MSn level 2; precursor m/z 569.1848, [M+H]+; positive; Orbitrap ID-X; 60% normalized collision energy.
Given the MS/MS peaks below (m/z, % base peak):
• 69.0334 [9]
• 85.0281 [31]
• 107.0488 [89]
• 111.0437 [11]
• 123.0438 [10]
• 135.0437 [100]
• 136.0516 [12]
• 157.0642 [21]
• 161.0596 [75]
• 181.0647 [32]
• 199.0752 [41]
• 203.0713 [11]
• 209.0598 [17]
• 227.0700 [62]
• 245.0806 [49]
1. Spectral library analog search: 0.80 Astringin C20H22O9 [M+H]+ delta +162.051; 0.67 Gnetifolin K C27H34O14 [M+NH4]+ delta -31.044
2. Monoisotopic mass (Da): 568.1792
3. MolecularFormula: C26H32O14
4. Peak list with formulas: 245.0806 C14H13O4+; 227.0700 C14H11O3+; 199.0752 C13H11O2+; 181.0647 C13H9O+; 161.0596 C10H9O2+; 135.0437 C8H7O2+; 107.0488 C7H7O+; 85.0281 C4H5O2+
5. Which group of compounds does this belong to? Stilbene glycosides
6. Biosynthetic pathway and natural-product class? Shikimates and Phenylpropanoids > Stilbenoids > Monomeric stilbenes
7. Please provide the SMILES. OCC1OC(Oc2cc(O)cc(C=Cc3ccc(OC4OC(CO)C(O)C(O)C4O)cc3O)c2)C(O)C(O)C1O
8. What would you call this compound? Mulberroside A
9. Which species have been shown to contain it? Morus alba, Morus nigra, Morus lhou
